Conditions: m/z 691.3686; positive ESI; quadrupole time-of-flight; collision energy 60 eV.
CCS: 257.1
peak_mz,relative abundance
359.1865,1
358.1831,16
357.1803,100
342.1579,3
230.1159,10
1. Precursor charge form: [2M+Na]+
2. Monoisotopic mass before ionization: 334.1893
3. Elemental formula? C18H26N2O4
4. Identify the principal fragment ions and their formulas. 230.1159 C12H17NNaO2+
5. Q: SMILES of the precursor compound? COc1ccc(OC)c(C2CCCN2C(=O)NCC2CCCO2)c1
